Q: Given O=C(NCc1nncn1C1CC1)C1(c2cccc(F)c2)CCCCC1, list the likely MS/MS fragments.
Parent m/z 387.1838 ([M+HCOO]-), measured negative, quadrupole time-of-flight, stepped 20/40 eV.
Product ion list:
strong (>30%): 177.108 [C12H14F-] 341.178 [C19H22FN4O-]
medium (5-30%): 341.186
